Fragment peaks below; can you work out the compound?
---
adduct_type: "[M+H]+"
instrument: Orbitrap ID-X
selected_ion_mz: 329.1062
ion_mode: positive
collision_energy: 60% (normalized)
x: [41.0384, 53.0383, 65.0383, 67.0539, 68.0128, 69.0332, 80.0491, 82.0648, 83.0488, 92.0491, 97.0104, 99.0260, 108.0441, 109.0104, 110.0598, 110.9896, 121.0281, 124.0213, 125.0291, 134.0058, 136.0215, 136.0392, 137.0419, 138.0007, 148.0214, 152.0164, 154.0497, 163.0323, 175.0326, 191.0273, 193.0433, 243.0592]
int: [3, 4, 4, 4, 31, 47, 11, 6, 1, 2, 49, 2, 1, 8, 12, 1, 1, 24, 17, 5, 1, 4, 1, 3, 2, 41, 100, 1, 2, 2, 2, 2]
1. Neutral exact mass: 328.0994
2. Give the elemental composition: C16H16N4O2S
3. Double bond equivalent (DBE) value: 11
4. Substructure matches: amide; thiophene; pyrazole
5. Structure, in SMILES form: O=C(NCC(c1cccs1)n1cccn1)c1cc(C2CC2)on1
